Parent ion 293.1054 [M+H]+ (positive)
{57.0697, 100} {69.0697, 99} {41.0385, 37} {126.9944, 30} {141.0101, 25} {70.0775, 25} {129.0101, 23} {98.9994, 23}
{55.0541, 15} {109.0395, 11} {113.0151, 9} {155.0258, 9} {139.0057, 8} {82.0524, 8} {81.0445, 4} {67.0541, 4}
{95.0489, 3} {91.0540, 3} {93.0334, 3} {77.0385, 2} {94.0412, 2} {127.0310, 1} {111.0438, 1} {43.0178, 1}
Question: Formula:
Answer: C15H17ClN2O2
Question: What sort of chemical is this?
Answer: Benzenoids / Phenol ethers
Question: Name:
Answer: Climbazole
Question: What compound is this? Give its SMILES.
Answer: CC(C)(C)C(=O)C(Oc1ccc(Cl)cc1)n1ccnc1
Question: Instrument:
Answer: Orbitrap ID-X
Question: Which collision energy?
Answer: 60% (normalized)
